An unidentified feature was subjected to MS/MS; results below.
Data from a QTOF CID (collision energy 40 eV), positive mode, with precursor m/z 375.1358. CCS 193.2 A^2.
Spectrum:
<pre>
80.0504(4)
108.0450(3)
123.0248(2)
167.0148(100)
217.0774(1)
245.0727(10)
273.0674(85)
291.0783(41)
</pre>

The [M+H]+ assignment implies a neutral mass of 375.1358 - 1.0073 = 374.1285 Da.
Elemental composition C19H19FN2O5 (+1.9 ppm, RDBE 11), picked from 117 formulas within 10 ppm.
Peak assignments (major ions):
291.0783 C14H12FN2O4+, loss of C5H8O
273.0674 C14H10FN2O3+, loss of C5H10O2
245.0727 C13H10FN2O2+, loss of C6H10O3
167.0148 C8H4FO3+, loss of C11H16N2O2
The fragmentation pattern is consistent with O=C(O)c1ccc(C(=O)NCc2ccnc(OC3CCOCC3)c2)c(F)c1, formula C19H19FN2O5.
